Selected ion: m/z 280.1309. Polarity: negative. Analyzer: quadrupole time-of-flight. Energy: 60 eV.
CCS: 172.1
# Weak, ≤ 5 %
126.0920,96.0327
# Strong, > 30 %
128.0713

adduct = [M-H]-
formula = C13H19N3O4
fragments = 128.0713 C6H10NO2-
smiles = Cc1noc(CCCC(=O)N2CCCCC2C(=O)O)n1
